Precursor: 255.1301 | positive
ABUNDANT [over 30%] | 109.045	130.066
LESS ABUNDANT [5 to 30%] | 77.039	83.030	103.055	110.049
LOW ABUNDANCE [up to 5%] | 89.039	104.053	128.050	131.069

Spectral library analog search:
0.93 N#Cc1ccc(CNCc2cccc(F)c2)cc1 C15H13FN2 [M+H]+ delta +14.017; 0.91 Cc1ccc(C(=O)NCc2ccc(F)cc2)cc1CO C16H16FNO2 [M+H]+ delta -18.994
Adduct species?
[M+H]+
What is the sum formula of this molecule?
C16H15FN2
Formula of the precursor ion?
C16H16FN2+
Label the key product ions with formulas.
130.066 C9H8N+, 109.045 C7H6F+, 103.055 C8H7+, 77.039 C6H5+
What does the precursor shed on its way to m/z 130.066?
C7H8FN
Which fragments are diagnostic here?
109.045 = fluorobenzyl, 77.039 = phenyl
Suggested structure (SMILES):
c1cc(C#N)ccc1C(C)NCc1ccc(F)cc1
MS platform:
Bruker timsTOF Pro 2
Collision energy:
stepped 20/40/60 eV
